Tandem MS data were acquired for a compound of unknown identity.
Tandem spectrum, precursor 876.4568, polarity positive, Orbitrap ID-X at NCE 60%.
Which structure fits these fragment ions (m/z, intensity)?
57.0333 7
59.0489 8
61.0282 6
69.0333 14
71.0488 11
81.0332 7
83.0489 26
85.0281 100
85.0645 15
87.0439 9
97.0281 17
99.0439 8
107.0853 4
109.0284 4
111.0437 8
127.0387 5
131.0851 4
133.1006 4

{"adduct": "[M+NH4]+", "formula": "C42H66O18", "class": "Steroids and steroid derivatives / Steroid lactones", "smiles": "COC1C(O)C(OC2CCC3(C)C(CCC4C3CCC3(C)C(C5=CC(=O)OC5)CCC43O)C2)OC(C)C1OC1OC(COC2OC(CO)C(O)C(O)C2O)C(O)C(O)C1O", "name": "Thevetin B"}
